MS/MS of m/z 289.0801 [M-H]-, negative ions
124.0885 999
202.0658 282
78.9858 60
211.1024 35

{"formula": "C10H18N4O2S2", "groups": "sulfonamide; piperidine", "smiles": "C1CC(Nc2nc(CC)ns2)CCN1S(C)(=O)=O", "instrument": "Bruker timsTOF Pro 2", "collision_energy": "40 eV", "ccs": "168.5"}
